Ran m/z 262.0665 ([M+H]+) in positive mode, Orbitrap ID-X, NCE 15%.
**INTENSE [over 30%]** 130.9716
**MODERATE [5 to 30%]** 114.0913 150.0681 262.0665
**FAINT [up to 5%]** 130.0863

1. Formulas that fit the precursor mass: C9H10ClF2N5 (-0.2 ppm), C11H16ClNO2S (+0.8 ppm), C6H11ClF3N5O (-4.6 ppm); 17 CHNOPSFCl formulas within 5 ppm
2. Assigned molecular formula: C11H16ClNO2S
3. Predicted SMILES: CCN(CCCC(=O)O)Cc1ccc(Cl)s1
